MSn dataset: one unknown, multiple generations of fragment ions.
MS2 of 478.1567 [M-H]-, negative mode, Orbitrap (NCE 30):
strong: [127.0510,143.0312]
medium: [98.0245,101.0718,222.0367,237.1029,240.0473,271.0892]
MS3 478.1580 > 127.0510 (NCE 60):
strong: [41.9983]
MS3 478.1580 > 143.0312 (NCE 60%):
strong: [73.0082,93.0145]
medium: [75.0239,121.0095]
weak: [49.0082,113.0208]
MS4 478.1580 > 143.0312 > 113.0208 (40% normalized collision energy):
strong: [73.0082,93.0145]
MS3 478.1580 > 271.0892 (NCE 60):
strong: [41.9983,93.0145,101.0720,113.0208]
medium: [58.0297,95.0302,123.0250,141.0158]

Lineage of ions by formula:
C26H22F2N3O4- -(C21H15F2NO2)-> C5H7N2O2-
C26H22F2N3O4- -(C19H17N3O3)-> C7H5F2O- -(CH2O)-> C6H3F2-
{"formula": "C26H23F2N3O4", "class": "Carboxylic acids and derivatives / Amino acids, peptides, and analogues", "smiles": "c1ccc2c(c1)-c1ccccc1N(C)C(=O)C2NC(=O)C(C)NC(=O)C(O)c1cc(F)cc(F)c1"}
